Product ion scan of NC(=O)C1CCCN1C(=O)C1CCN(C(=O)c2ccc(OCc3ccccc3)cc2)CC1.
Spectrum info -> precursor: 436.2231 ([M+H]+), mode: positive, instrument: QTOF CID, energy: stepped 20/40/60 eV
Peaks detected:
strong (>30%): 91.0549 [C7H7+] 211.0762 [C14H11O2+] 436.2235 [C25H30N3O4+]
medium (5-30%): 322.1448 [C20H20NO3+] 419.1975 [C25H27N2O4+]
weak (<5%): 391.2025 [C24H27N2O3+]
